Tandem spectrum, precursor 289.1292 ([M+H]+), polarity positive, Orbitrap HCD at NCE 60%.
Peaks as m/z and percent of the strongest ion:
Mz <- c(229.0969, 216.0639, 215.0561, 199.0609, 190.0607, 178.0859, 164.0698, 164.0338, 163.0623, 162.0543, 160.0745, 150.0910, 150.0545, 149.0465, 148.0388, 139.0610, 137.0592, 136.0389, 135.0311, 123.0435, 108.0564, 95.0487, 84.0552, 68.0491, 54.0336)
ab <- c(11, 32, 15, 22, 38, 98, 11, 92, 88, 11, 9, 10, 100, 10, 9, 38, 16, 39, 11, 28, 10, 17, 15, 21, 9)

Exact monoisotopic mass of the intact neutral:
288.1222
Can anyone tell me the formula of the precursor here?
C14H17N4O3+
Major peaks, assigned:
178.0859 C10H12NO2+; 164.0338 C8H6NO3+; 150.0545 C8H8NO2+; 139.0610 C5H7N4O+; 136.0389 C7H6NO2+
Can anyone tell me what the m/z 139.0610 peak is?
C5H7N4O+
Anyone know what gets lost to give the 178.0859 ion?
C4H5N3O
Assigned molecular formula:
C14H16N4O3
Compute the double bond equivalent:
9
Anyone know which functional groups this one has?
amide, methoxy, benzene ring
Can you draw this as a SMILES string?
COc1ccc2c(c1)N(C(=O)c1cnnn1C)CC(C)O2
